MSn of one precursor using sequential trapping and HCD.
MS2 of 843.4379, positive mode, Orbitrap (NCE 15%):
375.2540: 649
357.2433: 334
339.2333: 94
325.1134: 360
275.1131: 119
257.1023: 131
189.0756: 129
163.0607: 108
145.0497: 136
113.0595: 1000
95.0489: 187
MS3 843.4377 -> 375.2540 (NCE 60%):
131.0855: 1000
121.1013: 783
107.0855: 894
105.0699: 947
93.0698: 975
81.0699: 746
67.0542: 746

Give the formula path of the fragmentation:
C42H67O17+ -(C19H32O13)-> C23H35O4+
Fragmented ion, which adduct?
[M+H]+
Top-ranked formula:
C42H66O17
State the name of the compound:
Echujin
Identify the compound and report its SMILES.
C12CCC3(C)C(C4=CC(=O)OC4)CCC3(O)C1CCC1CC(OC3CC(OC)C(OC4OC(COC5OC(CO)C(O)C(O)C5O)C(O)C(O)C4O)C(C)O3)CCC12C
Producer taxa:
Nerium oleander
